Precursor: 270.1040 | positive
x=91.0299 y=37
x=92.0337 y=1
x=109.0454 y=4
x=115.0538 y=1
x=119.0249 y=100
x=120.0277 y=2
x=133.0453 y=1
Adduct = [M+H]+
Formula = C15H12FN3O
Fragments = 119.0249 C6H3N2O+; 109.0454 C7H6F+
Diagnostic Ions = 109.0454 = fluorobenzyl
Smiles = N#Cc1cc(C(=O)N2CCC2c2ccccc2F)c[nH]1
Instrument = Bruker timsTOF Pro 2
Collision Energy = 60 eV
Ccs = 161.0
